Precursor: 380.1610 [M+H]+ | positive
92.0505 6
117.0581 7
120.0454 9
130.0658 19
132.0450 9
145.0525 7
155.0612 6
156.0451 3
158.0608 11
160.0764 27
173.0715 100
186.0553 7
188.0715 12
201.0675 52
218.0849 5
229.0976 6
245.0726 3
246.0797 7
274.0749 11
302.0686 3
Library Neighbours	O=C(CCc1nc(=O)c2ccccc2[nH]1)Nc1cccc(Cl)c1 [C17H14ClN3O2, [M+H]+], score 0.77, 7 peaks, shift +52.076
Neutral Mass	379.1532
Formula	C21H21N3O4
Precursor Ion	C21H22N3O4+
Class	Organic acids and derivatives / Carboxylic acids and derivatives
Smiles	CCN1C(=O)c2ccccc2N2C(=O)CCC12C(=O)Nc1cccc(OC)c1
Instrument	Bruker timsTOF Pro 2
Collision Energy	60 eV
Ccs	190.8
